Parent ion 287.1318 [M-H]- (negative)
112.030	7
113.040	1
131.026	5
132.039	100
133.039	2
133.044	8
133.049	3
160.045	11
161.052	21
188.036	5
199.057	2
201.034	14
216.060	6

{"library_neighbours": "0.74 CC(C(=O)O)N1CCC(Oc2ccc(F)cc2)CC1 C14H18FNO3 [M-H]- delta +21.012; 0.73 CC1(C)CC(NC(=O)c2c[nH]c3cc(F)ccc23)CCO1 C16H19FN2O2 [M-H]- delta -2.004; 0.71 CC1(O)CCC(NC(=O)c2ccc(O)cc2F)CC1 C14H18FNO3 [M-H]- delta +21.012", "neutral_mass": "288.1386", "candidate_formulas": "C17H21ClN2 (-0.9 ppm), C15H17FN4O (+1.5 ppm), C18H16N4 (+5.5 ppm); 23 CHNOPSFCl formulas within 10 ppm", "formula": "C15H17FN4O", "fragments": "216.060 C11H7FN3O-; 161.052 C9H6FN2-; 160.045 C9H5FN2-; 131.026 C7H3N2O-", "smiles": "CN(C(=O)c1c[nH]nc1-c1ccc(F)cc1)C1CCNC1", "instrument": "Bruker timsTOF Pro 2", "collision_energy": "60 eV", "ccs": "167.8"}
